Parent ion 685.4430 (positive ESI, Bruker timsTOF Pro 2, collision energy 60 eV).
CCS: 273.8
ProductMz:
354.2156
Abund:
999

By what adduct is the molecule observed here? [2M+Na]+. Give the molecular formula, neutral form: C19H29N3O2.
